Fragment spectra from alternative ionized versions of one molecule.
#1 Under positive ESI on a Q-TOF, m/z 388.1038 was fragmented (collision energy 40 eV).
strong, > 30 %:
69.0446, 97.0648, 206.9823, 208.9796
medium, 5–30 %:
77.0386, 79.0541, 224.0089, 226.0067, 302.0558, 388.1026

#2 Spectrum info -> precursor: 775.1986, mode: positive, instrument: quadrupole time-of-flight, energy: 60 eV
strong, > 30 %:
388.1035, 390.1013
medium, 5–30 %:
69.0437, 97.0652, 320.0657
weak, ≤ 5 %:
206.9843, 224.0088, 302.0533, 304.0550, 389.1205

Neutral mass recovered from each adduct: 387.0965 from 388.1038 as [M+H]+, 387.0957 from 775.1986 as [2M+H]+.
1. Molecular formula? C17H17ClF3N3O2
2. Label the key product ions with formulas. from the [2M+H]+ precursor, 388.1035 C17H18ClF3N3O2+, 320.0657 C14H14ClF3NO2+, 97.0652 C6H9O+, 69.0437 C3H5N2+
3. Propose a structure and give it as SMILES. FC(F)(F)c1cc(Cl)cc(C(=O)NC2CC(Cn3ccnc3)CC2O)c1
